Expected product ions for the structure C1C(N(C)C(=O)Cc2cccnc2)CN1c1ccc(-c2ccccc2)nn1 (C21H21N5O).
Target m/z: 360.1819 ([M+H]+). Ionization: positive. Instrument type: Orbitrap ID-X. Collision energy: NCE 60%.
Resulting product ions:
- 44.0495 | 19 <C2H6N+>
- 70.0650 | 12 <C4H8N+>
- 80.0494 | 6 <C5H6N+>
- 88.0755 | 3
- 92.0493 | 10 <C6H6N+>
- 95.0490 | 5 <C6H7O+>
- 107.0603 | 9 <C6H7N2+>
- 115.0541 | 8
- 118.0523 | 3 <C7H6N2+>
- 120.0442 | 10 <C7H6NO+>
- 130.0650 | 6
- 155.0602 | 18 <C10H7N2+>
- 157.0758 | 4 <C10H9N2+>
- 172.0869 | 3 <C10H10N3+>
- 183.0916 | 7 <C12H11N2+>
- 184.0869 | 11 <C11H10N3+>
- 198.1022 | 4 <C12H12N3+>
- 210.1025 | 100 <C13H12N3+>
- 246.1023 | 5
- 273.1133 | 3
